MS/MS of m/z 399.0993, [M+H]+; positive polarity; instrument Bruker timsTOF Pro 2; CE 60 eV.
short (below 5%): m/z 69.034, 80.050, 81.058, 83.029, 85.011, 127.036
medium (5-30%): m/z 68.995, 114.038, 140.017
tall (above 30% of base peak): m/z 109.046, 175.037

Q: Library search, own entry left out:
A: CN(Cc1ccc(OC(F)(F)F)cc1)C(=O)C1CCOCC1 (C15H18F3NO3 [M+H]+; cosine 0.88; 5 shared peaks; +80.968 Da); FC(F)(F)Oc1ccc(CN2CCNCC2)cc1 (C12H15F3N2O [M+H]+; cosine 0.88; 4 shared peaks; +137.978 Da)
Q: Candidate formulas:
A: C18H17F3N2O3S (+2.1 ppm), C14H17F3N2O8 (-4.2 ppm), C11H18ClF2N8O2P (-6.7 ppm), C11H25Cl2FN4O4S (-9.4 ppm); 216 CHNOPSFCl formulas within 10 ppm
Q: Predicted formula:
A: C18H17F3N2O3S
Q: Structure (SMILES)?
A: Cc1cc(NC(=O)C2CC2)sc1C(=O)NCc1ccc(OC(F)(F)F)cc1
Q: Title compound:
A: 5-cyclopropaneamido-3-methyl-N-{[4-(trifluoromethoxy)phenyl]methyl}thiophene-2-carboxamide
